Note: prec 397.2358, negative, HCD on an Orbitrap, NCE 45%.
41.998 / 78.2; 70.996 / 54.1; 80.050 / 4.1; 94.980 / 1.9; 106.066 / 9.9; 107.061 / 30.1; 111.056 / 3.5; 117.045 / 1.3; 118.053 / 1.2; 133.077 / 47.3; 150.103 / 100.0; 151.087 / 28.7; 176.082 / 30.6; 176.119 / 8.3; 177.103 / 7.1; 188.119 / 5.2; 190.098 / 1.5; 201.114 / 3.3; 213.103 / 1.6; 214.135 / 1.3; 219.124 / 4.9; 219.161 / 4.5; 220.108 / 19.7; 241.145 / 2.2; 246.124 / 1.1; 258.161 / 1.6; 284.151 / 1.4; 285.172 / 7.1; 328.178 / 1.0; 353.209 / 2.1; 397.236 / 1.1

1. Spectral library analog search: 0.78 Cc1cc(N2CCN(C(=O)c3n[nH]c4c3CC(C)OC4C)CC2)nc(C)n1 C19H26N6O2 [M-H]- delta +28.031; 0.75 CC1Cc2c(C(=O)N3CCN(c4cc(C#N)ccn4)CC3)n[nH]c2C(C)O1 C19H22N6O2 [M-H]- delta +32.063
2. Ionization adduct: [M-H]-
3. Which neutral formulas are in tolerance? C21H30N6O2 (+0.1 ppm), C18H31FN6O3 (-2.7 ppm), C26H35FS (-3.2 ppm); 26 CHNOPSFCl formulas within 5 ppm
4. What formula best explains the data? C21H30N6O2
5. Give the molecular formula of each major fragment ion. 150.103 C8H12N3-; 133.077 C8H9N2-; 41.998 CNO-
6. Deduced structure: O1C(C)Cc2c(C(=O)N3CCN(c4cc(C)nc(C(C)C)n4)CC3)n[nH]c2C1C
